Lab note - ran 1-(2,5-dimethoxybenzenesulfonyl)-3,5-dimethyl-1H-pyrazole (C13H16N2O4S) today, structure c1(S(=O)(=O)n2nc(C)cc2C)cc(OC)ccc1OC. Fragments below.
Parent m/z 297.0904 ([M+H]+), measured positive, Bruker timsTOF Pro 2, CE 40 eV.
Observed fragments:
above 30% of base peak: 77.039; 92.026; 107.050; 109.065. 5-30%: 79.055; 94.042; 125.060; 135.056.
Ion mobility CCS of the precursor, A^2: 158.5
